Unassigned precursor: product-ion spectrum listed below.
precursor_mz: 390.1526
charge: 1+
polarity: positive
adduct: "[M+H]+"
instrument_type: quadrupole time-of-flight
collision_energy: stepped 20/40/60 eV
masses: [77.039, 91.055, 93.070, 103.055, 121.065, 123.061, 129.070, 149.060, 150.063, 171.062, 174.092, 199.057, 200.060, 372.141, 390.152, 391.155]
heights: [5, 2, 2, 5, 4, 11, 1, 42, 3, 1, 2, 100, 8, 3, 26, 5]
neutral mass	389.1439
precursor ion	C21H22F2NO4+
fragments	372.141 C21H20F2NO3+; 199.057 C10H9F2O2+; 149.060 C9H9O2+; 123.061 C8H8F+; 121.065 C8H9O+; 103.055 C8H7+
neutral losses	H2O (water) to 372.141
diagnostic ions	91.055 = benzyl/tropylium
formula	C21H21F2NO4
rdbe	11
groups	carboxylic acid, amide, benzene ring, pyrrolidine
smiles	Cc1cc(C(=O)N2CC(C(=O)O)C(c3ccccc3)C2)cc(C)c1OC(F)F
